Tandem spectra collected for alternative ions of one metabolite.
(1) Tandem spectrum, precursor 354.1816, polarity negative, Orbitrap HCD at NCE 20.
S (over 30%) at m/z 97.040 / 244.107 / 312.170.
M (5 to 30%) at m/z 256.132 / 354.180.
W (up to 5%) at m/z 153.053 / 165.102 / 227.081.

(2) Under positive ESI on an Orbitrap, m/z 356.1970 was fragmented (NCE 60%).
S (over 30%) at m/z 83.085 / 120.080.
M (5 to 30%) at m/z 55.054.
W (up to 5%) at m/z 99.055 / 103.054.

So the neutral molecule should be 355.1889 from 354.1816 as [M-H]-, 355.1897 from 356.1970 as [M+H]+.
1. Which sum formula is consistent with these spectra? C20H25N3O3
2. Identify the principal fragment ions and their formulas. from the [M+H]+ precursor, 120.080 C8H10N+; 103.054 C8H7+; 99.055 C4H7N2O+; 83.085 C6H11+; 55.054 C4H7+
3. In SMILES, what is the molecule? N(C(=O)C(Cc1ccccc1)NC(=O)C1CCCCC1)c1cc(C)on1
